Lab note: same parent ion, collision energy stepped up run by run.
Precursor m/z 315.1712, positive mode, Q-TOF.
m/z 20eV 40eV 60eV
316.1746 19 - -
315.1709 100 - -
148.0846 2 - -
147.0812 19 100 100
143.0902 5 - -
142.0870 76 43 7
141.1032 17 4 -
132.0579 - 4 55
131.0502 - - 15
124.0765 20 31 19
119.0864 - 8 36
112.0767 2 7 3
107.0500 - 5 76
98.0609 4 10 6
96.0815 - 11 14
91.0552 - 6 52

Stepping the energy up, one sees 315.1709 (C18H23N2O3+) lose its lead to 147.0812 (C10H11O+).
Fragmented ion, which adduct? [M+H]+. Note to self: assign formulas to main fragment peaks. 147.0812 C10H11O+, 141.1032 C7H13N2O+, 132.0579 C9H8O+, 131.0502 C9H7O+, 124.0765 C7H10NO+, 119.0864 C9H11+, 107.0500 C7H7O+, 98.0609 C5H8NO+. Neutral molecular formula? C18H22N2O3. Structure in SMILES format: O=C(C1CCCc2c(O)cccc21)N1CC(N2CCCC2=O)C1.
